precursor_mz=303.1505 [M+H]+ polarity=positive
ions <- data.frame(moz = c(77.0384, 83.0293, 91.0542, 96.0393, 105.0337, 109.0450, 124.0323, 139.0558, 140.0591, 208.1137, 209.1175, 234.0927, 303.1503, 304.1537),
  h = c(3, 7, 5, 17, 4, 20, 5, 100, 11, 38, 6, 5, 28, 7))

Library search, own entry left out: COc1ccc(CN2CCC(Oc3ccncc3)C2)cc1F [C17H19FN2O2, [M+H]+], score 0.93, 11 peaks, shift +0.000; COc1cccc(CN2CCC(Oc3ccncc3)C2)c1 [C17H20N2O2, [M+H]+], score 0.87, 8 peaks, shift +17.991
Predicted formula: C17H19FN2O2
Which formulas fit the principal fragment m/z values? 208.1137 C12H15FNO+; 139.0558 C8H8FO+; 109.0450 C7H6F+
Output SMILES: O(c1cccnc1)C1CCN(Cc2cccc(OC)c2F)C1
Instrument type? Bruker timsTOF Pro 2
Which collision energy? 20/40/60 eV combined
CCS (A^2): 159.7
